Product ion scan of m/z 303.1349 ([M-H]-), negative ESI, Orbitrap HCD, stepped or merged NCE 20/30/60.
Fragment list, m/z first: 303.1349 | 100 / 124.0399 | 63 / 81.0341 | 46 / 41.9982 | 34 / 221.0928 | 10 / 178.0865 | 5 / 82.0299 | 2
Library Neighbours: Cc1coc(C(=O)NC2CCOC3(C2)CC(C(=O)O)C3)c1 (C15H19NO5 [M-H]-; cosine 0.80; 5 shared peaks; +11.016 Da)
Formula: C16H20N2O4
Smiles: Cc1occc1C(=O)NCCCCNC(=O)c1ccoc1C
